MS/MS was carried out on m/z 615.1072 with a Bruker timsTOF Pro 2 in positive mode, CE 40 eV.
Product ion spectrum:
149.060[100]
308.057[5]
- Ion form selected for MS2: [2M+H]+
- So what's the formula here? C12H12F3NO3S
- Propose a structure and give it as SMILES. O=C(CSC(F)(F)F)NCc1ccc2c(c1)OCCO2
